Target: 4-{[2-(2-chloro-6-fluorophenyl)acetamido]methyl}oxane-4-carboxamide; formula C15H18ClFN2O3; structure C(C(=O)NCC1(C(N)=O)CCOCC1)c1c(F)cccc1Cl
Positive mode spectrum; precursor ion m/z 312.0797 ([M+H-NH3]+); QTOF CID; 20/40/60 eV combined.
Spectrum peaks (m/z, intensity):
Dominant [30-100%]: m/z 97.065 [C6H9O+] / 143.007 [C7H5ClF+] / 284.085 [C14H16ClFNO2+]
Intermediate [5-30%]: m/z 79.054 [C6H7+] / 84.081 [C5H10N+] / 96.081 [C6H10N+] / 107.030 [C7H4F+] / 114.091 [C6H12NO+] / 188.027 [C8H8ClFNO+] / 254.075 [C13H14ClFNO+] / 266.074 [C14H14ClFNO+] / 312.082 [C15H16ClFNO3+]
